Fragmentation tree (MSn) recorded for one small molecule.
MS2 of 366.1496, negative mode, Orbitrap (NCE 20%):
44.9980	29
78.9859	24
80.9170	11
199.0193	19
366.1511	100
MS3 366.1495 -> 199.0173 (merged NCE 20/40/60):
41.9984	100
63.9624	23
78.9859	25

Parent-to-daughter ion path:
C17H24N3O4S- -(C10H17NO)-> C7H7N2O3S-
Question: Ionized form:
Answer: [M-H]-
Question: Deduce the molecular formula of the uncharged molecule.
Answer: C17H25N3O4S
Question: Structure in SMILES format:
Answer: CC(C)CNC(=O)C1CCN(C(=O)c2ccc(S(C)(=O)=O)nc2)CC1
